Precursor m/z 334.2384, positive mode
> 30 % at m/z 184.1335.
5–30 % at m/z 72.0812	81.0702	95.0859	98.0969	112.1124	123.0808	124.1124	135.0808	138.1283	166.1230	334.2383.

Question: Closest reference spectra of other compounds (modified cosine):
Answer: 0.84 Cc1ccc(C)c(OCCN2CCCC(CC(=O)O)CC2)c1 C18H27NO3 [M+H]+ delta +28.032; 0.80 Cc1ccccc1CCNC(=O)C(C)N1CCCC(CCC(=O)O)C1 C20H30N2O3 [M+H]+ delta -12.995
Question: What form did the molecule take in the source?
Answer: [M+H]+
Question: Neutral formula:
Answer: C20H31NO3
Question: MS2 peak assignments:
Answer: 184.1335 C10H18NO2+, 166.1230 C10H16NO+, 112.1124 C7H14N+, 98.0969 C6H12N+, 95.0859 C7H11+
Question: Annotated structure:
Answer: Cc1cc(OCCN2CCCC(CC(=O)O)CC2)ccc1C(C)C
Question: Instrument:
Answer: Bruker timsTOF Pro 2
Question: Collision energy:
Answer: 40 eV
Question: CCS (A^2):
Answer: 188.0
